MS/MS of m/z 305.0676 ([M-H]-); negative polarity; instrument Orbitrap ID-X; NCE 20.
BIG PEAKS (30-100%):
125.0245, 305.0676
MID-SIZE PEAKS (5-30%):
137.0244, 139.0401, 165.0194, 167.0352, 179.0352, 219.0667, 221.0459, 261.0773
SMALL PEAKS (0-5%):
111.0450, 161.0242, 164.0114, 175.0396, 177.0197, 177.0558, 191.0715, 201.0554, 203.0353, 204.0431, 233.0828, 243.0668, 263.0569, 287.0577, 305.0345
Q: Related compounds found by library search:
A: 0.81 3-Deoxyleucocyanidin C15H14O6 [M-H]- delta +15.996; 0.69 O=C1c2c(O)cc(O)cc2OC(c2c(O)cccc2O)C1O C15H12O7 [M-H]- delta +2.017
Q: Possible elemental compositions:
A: C10H17F3O5S (0.0 ppm), C15H14O7 (+3.0 ppm), C9H7FN10O2 (+3.7 ppm); 35 CHNOPSFCl formulas within 5 ppm
Q: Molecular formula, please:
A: C15H14O7
Q: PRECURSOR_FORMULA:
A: C15H13O7-
Q: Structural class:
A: Flavans
Q: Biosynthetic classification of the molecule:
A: Shikimates and Phenylpropanoids > Flavonoids
Q: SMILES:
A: C1c2c(O)cc(O)cc2OC(c2cc(O)c(O)c(O)c2)C1O
Q: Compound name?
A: (+)-Gallocatechin
Q: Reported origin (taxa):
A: Camellia sinensis, Vitis vinifera, Acacia mearnsii, Vicia faba and others
